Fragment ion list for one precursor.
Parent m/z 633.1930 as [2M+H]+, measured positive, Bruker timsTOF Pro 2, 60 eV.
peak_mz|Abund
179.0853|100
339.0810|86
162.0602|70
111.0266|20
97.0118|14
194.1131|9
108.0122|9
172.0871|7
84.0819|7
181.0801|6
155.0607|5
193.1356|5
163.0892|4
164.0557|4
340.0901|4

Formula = C13H20N2O3S2
Smiles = CS(=O)(=O)N1CCCC1CNC(=O)CCc1ccsc1
